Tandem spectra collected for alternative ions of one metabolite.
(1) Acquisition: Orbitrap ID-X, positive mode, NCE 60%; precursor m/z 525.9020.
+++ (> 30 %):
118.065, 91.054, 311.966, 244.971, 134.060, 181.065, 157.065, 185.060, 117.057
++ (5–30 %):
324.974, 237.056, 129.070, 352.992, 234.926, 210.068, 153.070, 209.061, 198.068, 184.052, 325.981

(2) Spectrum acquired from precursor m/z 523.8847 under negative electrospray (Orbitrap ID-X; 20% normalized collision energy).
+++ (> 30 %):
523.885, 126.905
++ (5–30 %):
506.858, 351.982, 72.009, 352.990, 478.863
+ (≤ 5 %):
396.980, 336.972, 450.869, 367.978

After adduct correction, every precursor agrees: 524.8947 from 525.9020 as [M+H]+, 524.8920 from 523.8847 as [M-H]-.
- Formula: C15H13I2NO4
- Exercise: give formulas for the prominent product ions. from the [M-H]- precursor, 506.858 C15H9I2O4-, 352.990 C14H12INO2-, 351.982 C14H11INO2-, 126.905 I-, 72.009 C2H2NO2-
- What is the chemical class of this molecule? Carboxylic acids and derivatives / Amino acids, peptides, and analogues
- Identify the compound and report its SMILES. NC(Cc1ccc(Oc2ccc(O)c(I)c2)c(I)c1)C(=O)O
- Structure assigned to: 3,3'-Diiodo-L-thyronine
- Family-level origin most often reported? Hominidae
